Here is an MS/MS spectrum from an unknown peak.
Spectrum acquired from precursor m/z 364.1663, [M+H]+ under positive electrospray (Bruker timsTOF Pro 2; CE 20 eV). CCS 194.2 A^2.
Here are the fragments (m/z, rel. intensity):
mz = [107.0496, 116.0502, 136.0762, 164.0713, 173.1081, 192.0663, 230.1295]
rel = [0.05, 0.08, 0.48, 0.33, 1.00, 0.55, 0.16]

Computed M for [M+H]+: 364.1663 - 1.0073 = 363.1590
71 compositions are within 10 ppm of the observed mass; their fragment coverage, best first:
C14H21N9OS +0.1 ppm, 100%
C18H22FN3O4 -1.1 ppm, 100%
C21H21N3O3 +2.0 ppm, 100%
Equal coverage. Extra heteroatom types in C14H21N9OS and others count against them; C21H21N3O3 stands (+2.0 ppm, RDBE 13).
Annotated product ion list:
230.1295 C13H16N3O+, loss of C8H6O2
192.0663 C10H10NO3+, loss of C11H12N2
173.1081 C11H13N2+, loss of C10H9NO3
164.0713 C9H10NO2+, loss of C12H12N2O
136.0762 C8H10NO+, loss of C13H12N2O2
Candidate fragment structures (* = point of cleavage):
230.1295 *NCC(=O)N(Cc1ccc(C#N)cc1)C1CC1
192.0663 *C(=O)CNC(=O)Cc1ccc(O)cc1
173.1081 *N(Cc1ccc(C#N)cc1)C1CC1
164.0713 *CNC(=O)Cc1ccc(O)cc1
Hence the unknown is N#Cc1ccc(CN(C(=O)CNC(=O)Cc2ccc(O)cc2)C2CC2)cc1, corresponding to C21H21N3O3.
